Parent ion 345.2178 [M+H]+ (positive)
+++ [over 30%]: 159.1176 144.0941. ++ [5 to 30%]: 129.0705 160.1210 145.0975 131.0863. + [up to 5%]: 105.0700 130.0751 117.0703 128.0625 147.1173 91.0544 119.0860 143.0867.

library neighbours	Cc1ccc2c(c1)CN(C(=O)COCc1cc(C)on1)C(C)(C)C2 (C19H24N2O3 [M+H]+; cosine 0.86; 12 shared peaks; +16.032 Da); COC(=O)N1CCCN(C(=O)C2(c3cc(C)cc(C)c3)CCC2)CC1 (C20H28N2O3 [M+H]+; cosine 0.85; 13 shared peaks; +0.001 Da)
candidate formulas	C20H28N2O3 (+1.5 ppm), C10H29FN8O2S (-3.8 ppm), C15H28F4N2O2 (+5.3 ppm); 27 CHNOPSFCl formulas within 10 ppm
formula	C20H28N2O3
rdbe	8
smiles	CC(C)(C)c1ccc(C2(C(=O)N3CCOC(C(N)=O)C3)CCC2)cc1
instrument	Bruker timsTOF Pro 2
collision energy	60 eV
ccs	183.2
